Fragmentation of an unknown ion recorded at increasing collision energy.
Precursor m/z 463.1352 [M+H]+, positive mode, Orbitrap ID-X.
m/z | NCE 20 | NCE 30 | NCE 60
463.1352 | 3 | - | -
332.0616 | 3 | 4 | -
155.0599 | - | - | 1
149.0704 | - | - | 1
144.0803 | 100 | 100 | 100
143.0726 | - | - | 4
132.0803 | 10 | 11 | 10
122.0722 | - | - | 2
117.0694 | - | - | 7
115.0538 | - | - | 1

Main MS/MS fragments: 144.0803 C10H10N+; 132.0803 C9H10N+. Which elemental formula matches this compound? C22H26N2O5S2. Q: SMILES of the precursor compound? COc1ccc(S(=O)(=O)C2CS(=O)(=O)CC2NCCc2c[nH]c3ccccc23)cc1C.
